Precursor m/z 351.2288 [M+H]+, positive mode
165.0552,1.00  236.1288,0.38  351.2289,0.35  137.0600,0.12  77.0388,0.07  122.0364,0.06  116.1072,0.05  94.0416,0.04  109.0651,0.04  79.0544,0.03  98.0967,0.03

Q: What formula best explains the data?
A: C19H30N2O4
Q: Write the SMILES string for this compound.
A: O=C(NCC(C)(C)N1CC(C)OC(C)C1)c1ccc(OC)c(OC)c1
Q: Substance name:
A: N-[2-(2,6-dimethylmorpholin-4-yl)-2-methylpropyl]-3,4-dimethoxybenzamide
Q: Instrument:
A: Bruker timsTOF Pro 2
Q: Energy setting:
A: stepped 20/40/60 eV
Q: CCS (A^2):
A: 192.5
